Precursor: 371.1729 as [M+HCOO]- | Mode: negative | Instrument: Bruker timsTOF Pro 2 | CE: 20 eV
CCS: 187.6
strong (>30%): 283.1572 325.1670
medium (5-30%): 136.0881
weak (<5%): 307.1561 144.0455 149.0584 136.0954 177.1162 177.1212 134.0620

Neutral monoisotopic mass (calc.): 326.1743
Major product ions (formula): 325.1670 C18H21N4O2-; 307.1561 C18H19N4O-; 283.1572 C16H19N4O-; 136.0881 C7H10N3-
State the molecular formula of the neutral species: C18H22N4O2
Note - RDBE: 10
Which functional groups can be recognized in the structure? lactam, benzene ring, pyrimidine
Structure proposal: CC(C)c1nccc(NCCN2Cc3ccccc3OCC2=O)n1
